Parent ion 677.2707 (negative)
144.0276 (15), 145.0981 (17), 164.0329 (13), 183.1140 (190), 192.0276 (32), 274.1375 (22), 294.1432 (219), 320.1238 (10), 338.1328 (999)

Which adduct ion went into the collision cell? [2M-H]-
Best-fit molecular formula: C13H20F3N3O4
Inferred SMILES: CN(C)CCN(CC(=O)O)C(=O)C1CC(=O)N(CC(F)(F)F)C1
Which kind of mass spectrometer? Bruker timsTOF Pro 2
Which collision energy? 40 eV
CCS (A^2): 248.7
